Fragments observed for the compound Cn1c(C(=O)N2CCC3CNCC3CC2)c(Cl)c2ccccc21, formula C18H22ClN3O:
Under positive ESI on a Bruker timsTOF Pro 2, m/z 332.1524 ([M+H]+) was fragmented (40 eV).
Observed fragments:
strong (>30%): 192.0215 [C10H7ClNO+]
medium (5-30%): 122.9999 164.0266 [C9H7ClN+]
weak (<5%): 139.1233 [C8H15N2+] 167.1183 [C9H15N2O+]
